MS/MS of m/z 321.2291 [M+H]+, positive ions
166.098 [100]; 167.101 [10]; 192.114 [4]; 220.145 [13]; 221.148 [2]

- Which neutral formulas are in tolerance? C14H29FN4O3 (-1.7 ppm), C17H28N4O2 (+1.9 ppm), C15H33N2O3P (-3.3 ppm), C16H32O6 (+6.0 ppm), C15H27F3N4 (+9.5 ppm); 12 CHNOPSFCl formulas within 10 ppm
- Elemental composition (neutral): C17H28N4O2
- Precursor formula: C17H29N4O2+
- Number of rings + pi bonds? 6
- What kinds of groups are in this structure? methoxy; tertiary amine; piperidine; morpholine; pyrimidine
- Give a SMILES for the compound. COc1nc(C)nc(N2CCC(N3CCOC(C)C3)CC2)c1C
- Which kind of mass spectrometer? Bruker timsTOF Pro 2
- Energy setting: 40 eV
- CCS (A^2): 174.2
